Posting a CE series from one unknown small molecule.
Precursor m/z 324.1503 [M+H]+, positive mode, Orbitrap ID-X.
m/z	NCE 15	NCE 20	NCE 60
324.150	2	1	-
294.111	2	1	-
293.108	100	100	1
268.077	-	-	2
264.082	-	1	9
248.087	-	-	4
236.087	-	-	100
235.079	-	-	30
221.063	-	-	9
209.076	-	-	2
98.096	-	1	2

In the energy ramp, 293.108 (C18H14FN2O+) starts as the base peak and 236.087 (C16H11FN+) ends as it.
Product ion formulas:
293.108 C18H14FN2O+; 236.087 C16H11FN+; 235.079 C16H10FN+
Formula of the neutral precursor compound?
C19H18FN3O
Annotation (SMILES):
CNCc1ccc(-c2[nH]c3cc(F)cc4c3c2CCNC4=O)cc1
Name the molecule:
Rucaparib
